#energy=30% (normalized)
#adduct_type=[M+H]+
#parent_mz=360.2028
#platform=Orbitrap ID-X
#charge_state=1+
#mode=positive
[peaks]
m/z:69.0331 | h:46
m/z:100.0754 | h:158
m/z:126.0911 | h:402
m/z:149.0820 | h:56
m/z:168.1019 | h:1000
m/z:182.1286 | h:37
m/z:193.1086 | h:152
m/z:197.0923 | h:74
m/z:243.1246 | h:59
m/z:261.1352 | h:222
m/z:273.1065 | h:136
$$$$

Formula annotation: C18H25N5O3
What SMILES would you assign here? c1(=O)c2c(NC(=O)CC(C)N3CCCCC3=O)nn(C)c2cc(C)n1C
